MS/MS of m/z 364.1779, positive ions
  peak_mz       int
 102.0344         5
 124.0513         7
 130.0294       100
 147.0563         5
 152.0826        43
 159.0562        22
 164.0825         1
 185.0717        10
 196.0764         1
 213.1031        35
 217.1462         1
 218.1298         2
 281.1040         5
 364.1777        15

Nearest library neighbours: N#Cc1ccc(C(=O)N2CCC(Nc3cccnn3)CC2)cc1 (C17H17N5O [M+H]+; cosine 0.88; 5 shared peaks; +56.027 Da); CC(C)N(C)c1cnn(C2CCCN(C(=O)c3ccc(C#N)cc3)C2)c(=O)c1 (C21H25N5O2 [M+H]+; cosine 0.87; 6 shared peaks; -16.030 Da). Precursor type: [M+H]+. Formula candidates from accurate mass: C19H26ClN3O2 (-2.0 ppm), C20H21N5O2 (+3.0 ppm), C14H29ClF3N3S (-4.6 ppm), C15H27FN3O4P (-4.7 ppm); 54 CHNOPSFCl formulas within 10 ppm. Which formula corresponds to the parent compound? C20H21N5O2. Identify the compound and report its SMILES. N#Cc1ccccc1C(=O)N1CCCC(n2ncc(N3CCC3)cc2=O)C1. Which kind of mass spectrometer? Bruker timsTOF Pro 2. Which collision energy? 40 eV. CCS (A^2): 180.4.
